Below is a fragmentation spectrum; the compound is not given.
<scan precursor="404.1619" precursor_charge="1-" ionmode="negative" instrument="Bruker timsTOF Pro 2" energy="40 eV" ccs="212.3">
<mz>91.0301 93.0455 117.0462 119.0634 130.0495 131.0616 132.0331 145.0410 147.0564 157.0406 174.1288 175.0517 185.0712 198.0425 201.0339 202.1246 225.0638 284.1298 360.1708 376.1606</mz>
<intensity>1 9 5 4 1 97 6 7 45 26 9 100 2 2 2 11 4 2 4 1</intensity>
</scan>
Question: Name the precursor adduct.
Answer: [M-H]-
Question: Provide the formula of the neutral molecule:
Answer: C23H23N3O4
Question: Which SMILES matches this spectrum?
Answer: CC(C)c1ccc(N2CCC(C(=O)OCc3cc(=O)n4ccccc4n3)C2=O)cc1
